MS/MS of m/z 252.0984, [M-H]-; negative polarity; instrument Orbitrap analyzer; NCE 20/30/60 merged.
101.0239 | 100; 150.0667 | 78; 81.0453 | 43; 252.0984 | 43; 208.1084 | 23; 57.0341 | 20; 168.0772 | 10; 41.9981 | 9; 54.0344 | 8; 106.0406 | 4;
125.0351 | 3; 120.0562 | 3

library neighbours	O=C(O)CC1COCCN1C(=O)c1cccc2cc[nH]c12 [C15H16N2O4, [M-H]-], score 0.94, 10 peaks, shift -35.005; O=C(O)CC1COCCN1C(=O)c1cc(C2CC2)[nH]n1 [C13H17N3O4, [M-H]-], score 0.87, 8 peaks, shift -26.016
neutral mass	253.1063
candidate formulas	C9H17F2N3OS (-1.4 ppm), C11H15N3O4 (-2.3 ppm), C12H16FN3S (+3.1 ppm), C11H21ClFNS (-4.1 ppm); 6 CHNOPSFCl formulas within 5 ppm
formula	C11H15N3O4
fragments	208.1084 C10H14N3O2-; 150.0667 C7H8N3O-; 101.0239 C4H5O3-; 81.0453 C4H5N2-; 57.0341 C3H5O-
diagnostic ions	41.9981 = cyanate
smiles	Cc1cn[nH]c1C(=O)N1CCOCC1CC(=O)O
